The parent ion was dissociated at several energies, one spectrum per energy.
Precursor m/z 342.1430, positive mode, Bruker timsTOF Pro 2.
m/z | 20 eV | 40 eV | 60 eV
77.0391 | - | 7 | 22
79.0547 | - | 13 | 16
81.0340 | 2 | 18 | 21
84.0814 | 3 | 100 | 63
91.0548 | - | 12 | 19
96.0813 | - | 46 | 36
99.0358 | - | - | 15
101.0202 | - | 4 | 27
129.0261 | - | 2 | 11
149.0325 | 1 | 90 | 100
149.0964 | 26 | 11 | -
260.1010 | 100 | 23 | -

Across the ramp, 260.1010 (C11H13F3N3O+) is the base peak at the low end and 149.0325 (C5H4F3N2+) at the high end.
ADDUCT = [M+H]+
FRAGMENTS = 260.1010 C11H13F3N3O+; 149.0964 C10H13O+; 149.0325 C5H4F3N2+; 129.0261 C5H3F2N2+; 99.0358 C4H4FN2+; 96.0813 C6H10N+; 84.0814 C5H10N+; 81.0340 C5H5O+
FORMULA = C16H18F3N3O2
NAME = 1-[2-(furan-2-yl)azepan-1-yl]-2-[3-(trifluoromethyl)-1H-pyrazol-1-yl]ethan-1-one
SMILES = FC(F)(F)c1ccn(CC(=O)N2CCCCCC2c2ccco2)n1
